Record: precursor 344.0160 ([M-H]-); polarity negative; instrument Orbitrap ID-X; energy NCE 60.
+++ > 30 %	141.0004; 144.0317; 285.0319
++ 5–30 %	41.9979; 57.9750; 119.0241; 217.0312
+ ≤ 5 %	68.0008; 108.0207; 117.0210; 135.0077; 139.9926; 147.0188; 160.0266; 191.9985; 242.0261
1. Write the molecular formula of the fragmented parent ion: C15H10N3O3S2-
2. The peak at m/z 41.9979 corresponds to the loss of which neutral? C14H10N2O2S2
3. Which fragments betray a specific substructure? 41.9979 = cyanate
4. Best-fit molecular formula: C15H11N3O3S2
5. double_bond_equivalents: 12
6. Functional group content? amide; benzene ring
7. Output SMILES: c1ccccc1S(=O)(=O)c1ccc(C(=O)Nc2nncs2)cc1
8. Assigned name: 4-Benzenesulfonyl-N-[1,3,4]thiadiazol-2-yl-benzamide
